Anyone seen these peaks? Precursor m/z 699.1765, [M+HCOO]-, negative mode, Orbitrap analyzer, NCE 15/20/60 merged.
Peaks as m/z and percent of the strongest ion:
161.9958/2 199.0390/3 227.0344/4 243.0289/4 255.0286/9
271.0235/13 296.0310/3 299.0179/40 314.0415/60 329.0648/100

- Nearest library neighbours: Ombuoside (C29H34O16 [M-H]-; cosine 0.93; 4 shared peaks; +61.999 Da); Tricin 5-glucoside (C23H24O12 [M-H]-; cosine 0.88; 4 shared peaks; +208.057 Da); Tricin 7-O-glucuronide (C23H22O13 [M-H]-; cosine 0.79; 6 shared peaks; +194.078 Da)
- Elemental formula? C29H34O17
- Give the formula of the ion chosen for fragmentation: C30H35O19-
- MS2 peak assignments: 329.0648 C17H13O7-, 314.0415 C16H10O7-, 296.0310 C16H8O6-
- To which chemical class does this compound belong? Phenylpropanoids and polyketides > Isoflavonoids > Isoflavonoid O-glycosides
- SMILES: COc1c(O)c(OC)cc2occ(-c3ccc(OC4OC(COC5OC(CO)C(O)C(O)C5O)C(O)C(O)C4O)c(O)c3)c(=O)c12
